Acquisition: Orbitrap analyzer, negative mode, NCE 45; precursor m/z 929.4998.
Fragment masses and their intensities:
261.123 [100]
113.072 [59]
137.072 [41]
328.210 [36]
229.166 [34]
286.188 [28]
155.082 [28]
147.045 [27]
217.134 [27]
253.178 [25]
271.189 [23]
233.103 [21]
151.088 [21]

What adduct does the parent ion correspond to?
[M-H]-
Precursor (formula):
C46H65N12O9-
Give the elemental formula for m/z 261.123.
C14H17N2O3-
Best-fit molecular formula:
C46H66N12O9
Chemotaxonomic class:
Amino acids, peptides, and analogues
Any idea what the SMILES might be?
CCC(C)C(NC(=O)C(Cc1ccc(O)cc1)NC(=O)C(NC(=O)C(N)CCCN=C(N)N)C(C)C)C(=O)NC(Cc1cnc[nH]1)C(=O)N1CCCC1C(=O)NC(Cc1ccccc1)C(=O)O
Name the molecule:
Angiotensin iii
